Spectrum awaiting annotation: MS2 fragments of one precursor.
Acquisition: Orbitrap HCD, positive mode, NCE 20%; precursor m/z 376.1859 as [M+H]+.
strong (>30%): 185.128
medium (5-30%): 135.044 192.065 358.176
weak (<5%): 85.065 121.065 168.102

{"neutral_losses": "H2O (water) to 358.176", "formula": "C19H25N3O5", "smiles": "COc1cccc(C(=O)NCC(=O)NC2CCC(=O)NC2C2CCCO2)c1"}
